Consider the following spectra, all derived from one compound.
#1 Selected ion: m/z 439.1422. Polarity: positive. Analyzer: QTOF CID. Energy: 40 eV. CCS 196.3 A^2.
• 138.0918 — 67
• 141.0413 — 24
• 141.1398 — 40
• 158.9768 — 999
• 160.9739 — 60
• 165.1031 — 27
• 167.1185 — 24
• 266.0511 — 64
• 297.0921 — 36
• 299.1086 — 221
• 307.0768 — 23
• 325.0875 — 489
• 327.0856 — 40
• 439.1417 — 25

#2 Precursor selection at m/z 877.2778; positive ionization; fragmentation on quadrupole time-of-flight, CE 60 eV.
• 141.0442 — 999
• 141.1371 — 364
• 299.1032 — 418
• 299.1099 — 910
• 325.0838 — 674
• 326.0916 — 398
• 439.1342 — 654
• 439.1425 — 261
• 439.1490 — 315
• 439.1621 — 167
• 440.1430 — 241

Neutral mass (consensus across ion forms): 438.1349 from 439.1422 as [M+H]+, 438.1353 from 877.2778 as [2M+H]+
Top-ranked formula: C19H24Cl2N6O2
Which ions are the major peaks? from the [2M+H]+ precursor, 141.1371 C8H17N2+
Translate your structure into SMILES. Clc1cc(CN2CCC3(CCCN(C(=O)NCc4n[nH]c(=O)[nH]4)C3)C2)ccc1Cl
